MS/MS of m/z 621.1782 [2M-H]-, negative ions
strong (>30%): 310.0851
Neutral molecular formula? C15H18ClNO4
Major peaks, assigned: 310.0851 C15H17ClNO4-
What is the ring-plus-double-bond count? 7
Which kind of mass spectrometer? Bruker timsTOF Pro 2
Energy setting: 20 eV
Collision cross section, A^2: 234.4
